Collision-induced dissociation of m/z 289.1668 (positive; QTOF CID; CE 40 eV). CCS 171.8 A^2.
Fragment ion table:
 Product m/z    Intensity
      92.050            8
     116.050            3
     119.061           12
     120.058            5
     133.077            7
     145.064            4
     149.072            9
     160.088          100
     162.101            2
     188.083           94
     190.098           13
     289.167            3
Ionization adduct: [M+H]+
What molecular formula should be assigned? C15H20N4O2
Compound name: 2-methyl-4-{1,3,6-trimethyl-1H-pyrazolo[3,4-b]pyridine-5-carbonyl}morpholine
Structure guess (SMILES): Cc1nc2c(cc1C(=O)N1CCOC(C)C1)c(C)nn2C
